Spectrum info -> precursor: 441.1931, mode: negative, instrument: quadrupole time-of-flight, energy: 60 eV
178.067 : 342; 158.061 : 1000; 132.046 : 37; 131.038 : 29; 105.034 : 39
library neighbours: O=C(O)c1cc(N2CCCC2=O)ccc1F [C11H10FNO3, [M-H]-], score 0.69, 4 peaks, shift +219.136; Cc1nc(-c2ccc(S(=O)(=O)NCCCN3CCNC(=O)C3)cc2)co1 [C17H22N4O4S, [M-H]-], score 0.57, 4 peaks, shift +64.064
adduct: [M+HCOO]-
formula: C22H25FN4O2
fragments: 178.067 C10H9FNO-; 158.061 C10H8NO-; 105.034 C7H5O-
rdbe: 12
groups: amide; lactam; benzene ring; pyridine; piperidine; aryl fluoride
smiles: c1(F)ccc(N2CCCC2=O)cc1C(=O)NCc1ccnc(N2CCCCC2)c1
